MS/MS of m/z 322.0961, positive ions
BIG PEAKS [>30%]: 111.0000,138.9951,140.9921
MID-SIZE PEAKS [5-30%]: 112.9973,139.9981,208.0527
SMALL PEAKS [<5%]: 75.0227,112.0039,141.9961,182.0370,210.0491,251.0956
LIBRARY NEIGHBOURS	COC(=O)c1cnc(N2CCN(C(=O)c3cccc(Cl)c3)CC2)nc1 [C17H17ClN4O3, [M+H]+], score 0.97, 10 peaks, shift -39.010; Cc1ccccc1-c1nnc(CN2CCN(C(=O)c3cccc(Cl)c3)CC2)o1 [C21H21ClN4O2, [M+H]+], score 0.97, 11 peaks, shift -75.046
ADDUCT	[M+H-NH3]+
CANDIDATE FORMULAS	C15H19ClN4O3 (+2.4 ppm), C21H22S2 (-2.7 ppm), C10H19ClF4N4O2 (+6.2 ppm), C14H16F2N6S (+8.4 ppm); 76 CHNOPSFCl formulas within 10 ppm
FORMULA	C15H19ClN4O3
FRAGMENTS	208.0527 C11H11ClNO+, 138.9951 C7H4ClO+, 111.0000 C6H4Cl+
SMILES	CC(C(=O)NC(N)=O)N1CCN(C(=O)c2cccc(Cl)c2)CC1
INSTRUMENT	Bruker timsTOF Pro 2
COLLISION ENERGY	40 eV
CCS	178.5
